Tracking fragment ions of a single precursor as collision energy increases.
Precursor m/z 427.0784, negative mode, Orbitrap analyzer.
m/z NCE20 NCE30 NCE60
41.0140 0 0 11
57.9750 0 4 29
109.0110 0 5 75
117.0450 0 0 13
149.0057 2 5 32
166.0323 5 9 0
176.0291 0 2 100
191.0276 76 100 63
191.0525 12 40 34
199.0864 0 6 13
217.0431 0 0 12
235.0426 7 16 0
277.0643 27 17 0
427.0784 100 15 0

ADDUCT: [M-H]-
FRAGMENTS: 277.0643 C13H13N2O3S-; 217.0431 C11H9N2OS-; 149.0057 C8H5OS-; 109.0110 C6H5S-; 57.9750 CNS-
FORMULA: C21H20N2O4S2
SMILES: C(=O)(O)CCc1sc(NC(=O)CSc2ccccc2)nc1-c1ccc(OC)cc1
